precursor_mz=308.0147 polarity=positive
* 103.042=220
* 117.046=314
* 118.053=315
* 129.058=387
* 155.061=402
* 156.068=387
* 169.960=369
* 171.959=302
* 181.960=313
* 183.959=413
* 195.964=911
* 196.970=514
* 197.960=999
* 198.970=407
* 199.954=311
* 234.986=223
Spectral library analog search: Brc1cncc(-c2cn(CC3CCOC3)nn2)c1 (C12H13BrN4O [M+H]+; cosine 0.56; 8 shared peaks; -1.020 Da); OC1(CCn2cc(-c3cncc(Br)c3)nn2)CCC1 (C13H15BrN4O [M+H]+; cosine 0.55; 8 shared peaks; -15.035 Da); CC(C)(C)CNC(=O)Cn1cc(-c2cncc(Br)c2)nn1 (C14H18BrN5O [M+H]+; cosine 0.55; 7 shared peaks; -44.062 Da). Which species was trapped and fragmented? [M+H]+. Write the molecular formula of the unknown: C11H10BrN5O. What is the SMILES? NC(=O)C1(n2cc(-c3cncc(Br)c3)nn2)CC1. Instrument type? Bruker timsTOF Pro 2. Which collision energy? 40 eV. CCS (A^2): 166.3.
